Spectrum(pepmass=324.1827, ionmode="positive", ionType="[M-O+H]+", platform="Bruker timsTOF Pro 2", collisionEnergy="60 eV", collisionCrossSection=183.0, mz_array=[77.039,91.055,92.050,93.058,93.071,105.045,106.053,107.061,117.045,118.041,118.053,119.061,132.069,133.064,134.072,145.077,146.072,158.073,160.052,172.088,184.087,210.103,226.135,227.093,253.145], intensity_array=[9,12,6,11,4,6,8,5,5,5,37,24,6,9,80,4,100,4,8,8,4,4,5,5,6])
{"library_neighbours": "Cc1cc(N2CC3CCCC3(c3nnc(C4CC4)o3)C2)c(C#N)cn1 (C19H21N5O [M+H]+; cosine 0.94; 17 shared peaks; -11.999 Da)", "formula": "C18H21N5O2", "smiles": "O=C(NCC1CC(c2nnc[nH]2)CC1O)c1cn(C)c2ccccc12", "name": "N-{[(1S,2S,4R)-2-hydroxy-4-(4H-1,2,4-triazol-3-yl)cyclopentyl]methyl}-1-methyl-1H-indole-3-carboxamide"}
